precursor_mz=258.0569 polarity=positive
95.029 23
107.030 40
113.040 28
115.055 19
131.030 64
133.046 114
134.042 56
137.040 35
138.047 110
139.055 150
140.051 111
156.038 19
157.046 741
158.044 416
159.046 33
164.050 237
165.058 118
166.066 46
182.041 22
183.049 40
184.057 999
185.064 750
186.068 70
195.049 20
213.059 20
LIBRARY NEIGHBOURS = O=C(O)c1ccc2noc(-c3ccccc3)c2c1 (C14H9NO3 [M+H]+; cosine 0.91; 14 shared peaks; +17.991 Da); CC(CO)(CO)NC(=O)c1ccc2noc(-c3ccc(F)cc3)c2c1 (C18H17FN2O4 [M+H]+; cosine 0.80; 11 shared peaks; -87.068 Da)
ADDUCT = [M+H]+
FORMULA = C14H8FNO3
FRAGMENTS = 185.064 C12H8FN+, 184.057 C12H7FN+, 183.049 C12H6FN+, 166.066 C12H8N+, 165.058 C12H7N+
SMILES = c1cc(F)ccc1-c1onc2ccc(C(=O)O)cc12
INSTRUMENT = Bruker timsTOF Pro 2
COLLISION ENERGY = 60 eV
CCS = 154.4
